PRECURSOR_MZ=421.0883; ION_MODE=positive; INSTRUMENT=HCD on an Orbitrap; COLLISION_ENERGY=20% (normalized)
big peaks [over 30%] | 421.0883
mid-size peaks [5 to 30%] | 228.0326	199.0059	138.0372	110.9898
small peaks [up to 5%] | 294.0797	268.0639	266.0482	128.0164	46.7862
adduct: [M+H]+
formula: C19H20N2O5S2
smiles: C(=O)(NC1CC2CC1CN2S(=O)(=O)c1ccc2c(c1)OCCO2)c1cccs1
